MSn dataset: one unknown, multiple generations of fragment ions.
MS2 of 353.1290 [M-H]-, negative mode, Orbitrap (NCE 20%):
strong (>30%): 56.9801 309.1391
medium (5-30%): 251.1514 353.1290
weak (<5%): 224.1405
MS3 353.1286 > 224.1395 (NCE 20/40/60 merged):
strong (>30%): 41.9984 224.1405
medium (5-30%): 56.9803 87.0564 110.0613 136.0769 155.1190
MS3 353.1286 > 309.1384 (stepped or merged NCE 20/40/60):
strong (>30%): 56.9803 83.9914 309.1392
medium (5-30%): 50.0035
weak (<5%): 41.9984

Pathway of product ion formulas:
C15H21N4O4S- -(C4H3NO2S)-> C11H18N3O2-
C15H21N4O4S- -(CO2)-> C14H21N4O2S-
Formula: C15H22N4O4S
Name: 2-(1-{[1-(dimethylcarbamoyl)piperidin-4-yl]formamido}ethyl)-1,3-thiazole-5-carboxylic acid
Smiles: CC(NC(=O)C1CCN(C(=O)N(C)C)CC1)c1ncc(C(=O)O)s1
